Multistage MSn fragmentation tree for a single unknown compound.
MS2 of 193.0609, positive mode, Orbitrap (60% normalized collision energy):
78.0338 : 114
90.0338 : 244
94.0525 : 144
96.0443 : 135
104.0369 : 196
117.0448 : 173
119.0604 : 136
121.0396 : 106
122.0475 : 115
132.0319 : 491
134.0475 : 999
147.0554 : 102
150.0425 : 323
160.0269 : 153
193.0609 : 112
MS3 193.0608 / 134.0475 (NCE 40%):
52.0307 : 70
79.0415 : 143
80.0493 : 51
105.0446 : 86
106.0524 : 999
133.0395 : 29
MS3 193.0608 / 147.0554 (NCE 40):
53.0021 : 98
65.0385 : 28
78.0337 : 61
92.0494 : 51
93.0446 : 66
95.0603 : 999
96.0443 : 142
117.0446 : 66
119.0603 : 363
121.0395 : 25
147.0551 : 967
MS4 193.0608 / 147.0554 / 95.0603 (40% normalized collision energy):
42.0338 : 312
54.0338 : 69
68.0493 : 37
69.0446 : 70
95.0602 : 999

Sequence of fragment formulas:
C9H9N2O3+, minus C2H3O2 gives C7H6N2O+
C9H9N2O3+, minus CH2O2 gives C8H7N2O+, minus C3O gives C5H7N2+
- Adduct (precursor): [M+H]+
- Which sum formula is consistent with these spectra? C9H8N2O3
- What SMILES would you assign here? COc1ccn2ccnc2c1C(=O)O
- Compound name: 7-METHOXYIMIDAZO[1,2-A]PYRIDINE-8-CARBOXYLIC ACID
